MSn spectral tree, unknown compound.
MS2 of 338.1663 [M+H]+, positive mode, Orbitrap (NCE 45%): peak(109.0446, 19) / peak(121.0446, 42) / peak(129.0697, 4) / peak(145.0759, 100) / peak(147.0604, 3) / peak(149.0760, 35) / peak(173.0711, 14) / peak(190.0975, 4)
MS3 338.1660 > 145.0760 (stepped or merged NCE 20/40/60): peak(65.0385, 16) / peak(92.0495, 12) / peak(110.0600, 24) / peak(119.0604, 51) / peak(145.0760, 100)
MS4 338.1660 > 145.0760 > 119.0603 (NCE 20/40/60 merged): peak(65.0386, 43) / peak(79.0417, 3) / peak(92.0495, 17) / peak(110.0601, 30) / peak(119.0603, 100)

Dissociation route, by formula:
C20H21FN3O+ -(C11H12FNO)-> C9H9N2+ -(C2H2)-> C7H7N2+
Formula: C20H20FN3O
Smiles: n1cc(CC(=O)NCC2(c3ccc(F)cc3)CC2)n2cccc(C)c12
